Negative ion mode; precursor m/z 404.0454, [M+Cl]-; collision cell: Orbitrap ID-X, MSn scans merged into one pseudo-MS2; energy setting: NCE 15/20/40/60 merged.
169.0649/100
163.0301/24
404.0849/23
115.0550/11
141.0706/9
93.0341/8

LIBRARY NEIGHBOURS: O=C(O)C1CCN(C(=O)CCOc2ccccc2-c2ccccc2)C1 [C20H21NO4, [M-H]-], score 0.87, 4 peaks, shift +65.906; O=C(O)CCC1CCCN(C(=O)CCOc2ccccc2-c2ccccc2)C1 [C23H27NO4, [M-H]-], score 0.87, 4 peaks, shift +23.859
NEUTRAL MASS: 369.0759
CANDIDATE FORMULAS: C16H14F3N3O2S (+0.3 ppm), C11H17F5NO5P (-1.2 ppm), C20H16ClNO4 (-2.1 ppm), C11H9F6N7O (-3.5 ppm); 71 CHNOPSFCl formulas within 5 ppm
FORMULA: C16H14F3N3O2S
GROUPS: amide, nitrile, thioether, pyridine, furan, trifluoromethyl
SMILES: CCCNC(=O)CSc1nc(-c2ccco2)cc(C(F)(F)F)c1C#N
